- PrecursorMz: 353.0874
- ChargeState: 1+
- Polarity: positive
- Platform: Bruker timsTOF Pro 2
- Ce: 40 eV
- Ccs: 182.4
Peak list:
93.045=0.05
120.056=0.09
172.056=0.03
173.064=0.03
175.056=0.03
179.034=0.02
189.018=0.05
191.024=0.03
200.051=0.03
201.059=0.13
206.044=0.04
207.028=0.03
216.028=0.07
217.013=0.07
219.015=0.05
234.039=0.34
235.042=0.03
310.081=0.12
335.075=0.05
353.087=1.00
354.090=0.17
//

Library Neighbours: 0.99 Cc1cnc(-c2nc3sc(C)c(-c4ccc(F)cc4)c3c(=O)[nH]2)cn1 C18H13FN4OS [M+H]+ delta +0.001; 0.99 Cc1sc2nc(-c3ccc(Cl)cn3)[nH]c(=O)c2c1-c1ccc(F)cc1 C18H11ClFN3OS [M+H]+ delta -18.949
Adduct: [M+H]+
Candidate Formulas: C18H13FN4OS (+2.0 ppm), C9H12F3N8O2P (+8.0 ppm), C10H21ClO11 (+8.2 ppm); 126 CHNOPSFCl formulas within 10 ppm
Formula: C18H13FN4OS
Fragments: 335.075 C18H12FN4S+
Smiles: Cc1ccnc(-c2nc3sc(C)c(-c4ccc(F)cc4)c3c(=O)[nH]2)n1
